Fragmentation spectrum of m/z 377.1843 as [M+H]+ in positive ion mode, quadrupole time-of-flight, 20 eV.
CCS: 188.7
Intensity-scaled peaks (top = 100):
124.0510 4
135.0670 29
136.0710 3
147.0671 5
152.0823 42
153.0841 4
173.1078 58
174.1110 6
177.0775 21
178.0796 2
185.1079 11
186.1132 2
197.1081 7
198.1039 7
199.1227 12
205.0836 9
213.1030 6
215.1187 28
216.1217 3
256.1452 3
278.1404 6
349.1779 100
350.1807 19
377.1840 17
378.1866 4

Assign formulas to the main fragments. 215.1187 C13H15N2O+, 213.1030 C13H13N2O+, 205.0836 C8H9N6O+, 199.1227 C13H15N2+, 198.1039 C12H12N3+, 197.1081 C13H13N2+, 185.1079 C12H13N2+, 173.1078 C11H13N2+
Peak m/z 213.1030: C13H13N2O+
Neutral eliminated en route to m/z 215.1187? C6H6N6
Give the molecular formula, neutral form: C19H20N8O
Can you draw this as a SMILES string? Cc1nn(-c2ccccc2)c(C)c1C1COCCN1c1nccn2nnnc12
